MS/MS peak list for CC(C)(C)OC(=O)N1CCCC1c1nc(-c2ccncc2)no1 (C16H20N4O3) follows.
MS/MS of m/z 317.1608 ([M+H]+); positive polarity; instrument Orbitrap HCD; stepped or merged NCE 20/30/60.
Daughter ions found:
70.065 = 22 <C4H8N+>
105.044 = 41 <C6H5N2+>
113.071 = 2
114.055 = 4 <C5H8NO2+>
121.039 = 13 <C6H5N2O+>
148.050 = 74 <C7H6N3O+>
188.082 = 19 <C10H10N3O+>
217.109 = 24 <C11H13N4O+>
261.098 = 100 <C12H13N4O3+>
317.161 = 45 <C16H21N4O3+>
